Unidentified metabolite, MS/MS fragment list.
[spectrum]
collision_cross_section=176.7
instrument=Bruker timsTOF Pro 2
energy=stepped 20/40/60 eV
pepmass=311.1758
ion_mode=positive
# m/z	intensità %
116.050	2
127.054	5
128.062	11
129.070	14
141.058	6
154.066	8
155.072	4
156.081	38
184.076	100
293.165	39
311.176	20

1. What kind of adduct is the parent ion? [M+H]+
2. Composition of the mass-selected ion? C19H23N2O2+
3. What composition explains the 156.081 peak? C11H10N+
4. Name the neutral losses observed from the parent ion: H2O (water) to 293.165
5. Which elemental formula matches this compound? C19H22N2O2
6. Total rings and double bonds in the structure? 10
7. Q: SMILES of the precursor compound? Cc1cc(C(=O)N2CCC(O)(C3CC3)C2)c2nccc(C)c2c1
8. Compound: 3-cyclopropyl-1-(4,6-dimethylquinoline-8-carbonyl)pyrrolidin-3-ol
